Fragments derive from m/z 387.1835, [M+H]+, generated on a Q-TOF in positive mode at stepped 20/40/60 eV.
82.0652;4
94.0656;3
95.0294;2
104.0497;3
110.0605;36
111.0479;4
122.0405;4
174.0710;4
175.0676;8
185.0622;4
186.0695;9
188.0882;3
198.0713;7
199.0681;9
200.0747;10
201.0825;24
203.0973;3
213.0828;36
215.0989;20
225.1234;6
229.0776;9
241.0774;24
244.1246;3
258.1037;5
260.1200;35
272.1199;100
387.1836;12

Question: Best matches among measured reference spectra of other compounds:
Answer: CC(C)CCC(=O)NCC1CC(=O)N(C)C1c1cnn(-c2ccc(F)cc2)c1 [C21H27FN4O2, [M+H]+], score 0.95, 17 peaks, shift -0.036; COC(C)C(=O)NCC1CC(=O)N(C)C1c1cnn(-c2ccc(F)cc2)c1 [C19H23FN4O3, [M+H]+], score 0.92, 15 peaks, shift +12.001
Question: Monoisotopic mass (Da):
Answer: 386.1754
Question: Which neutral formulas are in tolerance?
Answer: C21H27N2O3P (+0.8 ppm), C20H23FN4O3 (+2.1 ppm), C15H26N6O4S (+6.7 ppm), C18H23ClN8 (+7.3 ppm); 90 CHNOPSFCl formulas within 10 ppm
Question: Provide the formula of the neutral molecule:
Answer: C20H23FN4O3
Question: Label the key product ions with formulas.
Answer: 272.1199 C15H15FN3O+, 260.1200 C14H15FN3O+, 241.0774 C14H10FN2O+, 215.0989 C13H12FN2+, 213.0828 C13H10FN2+, 201.0825 C12H10FN2+, 200.0747 C12H9FN2+, 110.0605 C6H8NO+
Question: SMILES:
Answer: CN1C(=O)CC(CNC(=O)C2CCOC2)C1c1cnn(-c2ccc(F)cc2)c1
